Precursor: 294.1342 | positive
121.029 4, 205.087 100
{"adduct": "[M+H]+", "candidate_formulas": "C16H23NS2 (-0.9 ppm), C11H15F4N5 (+1.9 ppm), C15H19NO5 (+2.0 ppm), C9H20N5O4P (+5.6 ppm); 22 CHNOPSFCl formulas within 10 ppm", "formula": "C15H19NO5", "fragments": "205.087 C12H13O3+; 121.029 C7H5O2+", "rdbe": "7", "groups": "carboxylic acid, amide, benzene ring", "smiles": "CC(NC(=O)c1cccc(OCC2CCCO2)c1)C(=O)O", "instrument": "Bruker timsTOF Pro 2", "collision_energy": "20 eV", "ccs": "168.2"}
